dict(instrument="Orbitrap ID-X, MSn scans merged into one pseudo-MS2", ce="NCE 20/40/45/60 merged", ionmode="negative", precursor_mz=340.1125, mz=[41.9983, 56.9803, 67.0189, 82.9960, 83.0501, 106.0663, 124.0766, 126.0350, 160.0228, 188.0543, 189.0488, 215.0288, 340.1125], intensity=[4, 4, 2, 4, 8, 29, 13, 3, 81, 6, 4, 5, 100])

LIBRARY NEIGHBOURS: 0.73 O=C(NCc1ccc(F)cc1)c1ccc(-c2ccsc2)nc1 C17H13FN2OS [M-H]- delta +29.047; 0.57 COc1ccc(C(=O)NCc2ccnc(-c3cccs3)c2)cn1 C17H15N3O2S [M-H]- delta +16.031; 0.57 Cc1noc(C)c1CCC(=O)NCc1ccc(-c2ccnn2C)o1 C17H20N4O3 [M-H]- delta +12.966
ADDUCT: [M-H]-
NEUTRAL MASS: 341.1198
CANDIDATE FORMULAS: C18H19N3O2S (-0.1 ppm), C12H18F3N3O5 (-0.2 ppm), C10H21ClFN7OS (-0.9 ppm), C7H19ClF3N7O3 (+2.3 ppm); 34 CHNOPSFCl formulas within 5 ppm
FORMULA: C18H19N3O2S
DIAGNOSTIC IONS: 41.9983 = cyanate
SMILES: c1(-c2cccs2)ncccc1CNC(=O)CCc1c(C)noc1C
